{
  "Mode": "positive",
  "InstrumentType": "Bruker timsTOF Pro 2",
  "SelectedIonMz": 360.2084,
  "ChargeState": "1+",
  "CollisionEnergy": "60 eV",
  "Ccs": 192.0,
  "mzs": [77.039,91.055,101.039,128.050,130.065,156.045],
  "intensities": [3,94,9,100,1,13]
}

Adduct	[M+H]+
Formula	C23H25N3O
Smiles	CCC1CN(C(=O)c2cncc3ccccc23)CCN1Cc1ccccc1
